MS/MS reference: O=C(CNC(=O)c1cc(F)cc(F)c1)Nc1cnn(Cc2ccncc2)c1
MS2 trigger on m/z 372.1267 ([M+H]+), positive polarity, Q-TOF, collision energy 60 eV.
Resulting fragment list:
+++ [over 30%] at m/z 113.0201 [C6H3F2+],141.0151 [C7H3F2O+].
++ [5 to 30%] at m/z 80.0497 [C5H6N+],92.0497 [C6H6N+],93.0574,131.0604,158.0715 [C9H8N3+].
+ [up to 5%] at m/z 83.0482,96.0559 [C4H6N3+],104.0498,119.0607.
CCS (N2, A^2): 199.3
